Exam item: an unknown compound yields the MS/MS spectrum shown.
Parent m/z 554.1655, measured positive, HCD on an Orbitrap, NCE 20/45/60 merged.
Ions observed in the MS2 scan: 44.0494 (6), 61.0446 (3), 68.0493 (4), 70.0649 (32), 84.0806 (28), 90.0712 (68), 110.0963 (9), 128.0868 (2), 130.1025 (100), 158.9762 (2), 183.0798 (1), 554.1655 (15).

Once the [M+H]+ adduct is accounted for, M = 554.1655 - 1.0073 = 553.1582 Da.
287 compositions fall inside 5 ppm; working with C31H30Cl2FNO3 (-0.8 ppm; RDBE 16).
Top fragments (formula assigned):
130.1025 C7H13FN+, loss of C24H18Cl2O3
110.0963 C7H12N+, loss of C24H19Cl2FO3
90.0712 C4H9FN+, loss of C27H22Cl2O3
84.0806 C5H10N+, loss of C26H21Cl2FO3
70.0649 C4H8N+, loss of C27H23Cl2FO3; pyrrolinium (proline/pyrrolidine immonium)
Substructure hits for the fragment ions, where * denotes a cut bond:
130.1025 *C1CCN(CCCF)C1
110.0963 *CCCN1CCC(*)C1
84.0806 *CN1CCC(*)C1
70.0649 *C1CCN(*)C1
Here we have Amcenestrant, C31H30Cl2FNO3, whose SMILES is O=C(O)c1ccc2c(c1)CCCC(c1ccc(Cl)cc1Cl)=C2c1ccc(OC2CCN(CCCF)C2)cc1.
To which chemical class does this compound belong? Linear diarylheptanoids
